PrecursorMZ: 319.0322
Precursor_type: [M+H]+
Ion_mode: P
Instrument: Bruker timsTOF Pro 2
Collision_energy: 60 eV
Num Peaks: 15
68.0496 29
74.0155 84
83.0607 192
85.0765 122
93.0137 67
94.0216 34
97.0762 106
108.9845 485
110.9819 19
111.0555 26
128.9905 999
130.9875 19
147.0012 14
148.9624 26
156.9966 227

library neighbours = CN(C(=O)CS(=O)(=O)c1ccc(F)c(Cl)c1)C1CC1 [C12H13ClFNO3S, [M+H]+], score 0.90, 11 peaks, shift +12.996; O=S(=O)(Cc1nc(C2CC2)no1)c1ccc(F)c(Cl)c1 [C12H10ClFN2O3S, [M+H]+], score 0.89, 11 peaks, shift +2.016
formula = C12H12ClFN2O3S
smiles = O=S(=O)(Cc1nc(CCC)no1)c1ccc(F)c(Cl)c1
